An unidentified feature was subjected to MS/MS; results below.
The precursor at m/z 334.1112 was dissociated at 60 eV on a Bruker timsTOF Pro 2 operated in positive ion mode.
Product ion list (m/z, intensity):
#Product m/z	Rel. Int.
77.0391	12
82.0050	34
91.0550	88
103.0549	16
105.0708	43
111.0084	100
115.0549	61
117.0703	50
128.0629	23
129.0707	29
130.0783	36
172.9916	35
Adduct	[M+H]+
Fragments	172.9916 C6H5O4S+, 130.0783 C10H10+, 129.0707 C10H9+, 128.0629 C10H8+, 117.0703 C9H9+, 115.0549 C9H7+, 105.0708 C8H9+, 91.0550 C7H7+
Formula	C17H19NO4S
Smiles	CC1C(c2ccccc2)CCN1C(=O)c1ccc(S(C)(=O)=O)o1
